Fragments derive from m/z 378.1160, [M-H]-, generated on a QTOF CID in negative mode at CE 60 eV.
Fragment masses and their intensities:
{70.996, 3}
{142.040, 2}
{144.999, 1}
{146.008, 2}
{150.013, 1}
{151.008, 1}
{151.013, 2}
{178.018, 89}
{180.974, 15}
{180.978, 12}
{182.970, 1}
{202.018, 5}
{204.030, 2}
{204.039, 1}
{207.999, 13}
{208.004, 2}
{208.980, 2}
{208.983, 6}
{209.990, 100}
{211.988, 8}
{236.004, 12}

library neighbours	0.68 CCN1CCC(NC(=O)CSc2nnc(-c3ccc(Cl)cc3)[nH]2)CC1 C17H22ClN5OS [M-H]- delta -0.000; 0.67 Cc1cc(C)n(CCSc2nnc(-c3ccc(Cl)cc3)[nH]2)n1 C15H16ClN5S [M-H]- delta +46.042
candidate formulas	C17H22ClN5OS (-0.2 ppm), C12H26ClNO10 (-3.3 ppm), C14H19F6NO4 (+3.8 ppm), C9H23ClFN7O4S (+7.4 ppm), C13H18N9O3P (-9.9 ppm); 119 CHNOPSFCl formulas within 10 ppm
formula	C17H22ClN5OS
groups	amide; tertiary amine; thioether; benzene ring; piperazine; aryl chloride
smiles	C1CN(CC)CCN1C(=O)C(C)Sc1nnc(-c2ccc(Cl)cc2)[nH]1
